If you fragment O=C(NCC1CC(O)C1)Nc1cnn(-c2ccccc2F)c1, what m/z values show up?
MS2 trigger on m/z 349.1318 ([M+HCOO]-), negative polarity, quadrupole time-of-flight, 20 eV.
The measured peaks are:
> 30 % | 303.1272 [C15H16FN4O2-]
5–30 % | 176.0631 [C9H7FN3-] / 126.0554 [C6H8NO2-] / 98.0613 [C5H8NO-]
≤ 5 % | 202.0419 [C10H5FN3O-] / 149.0523
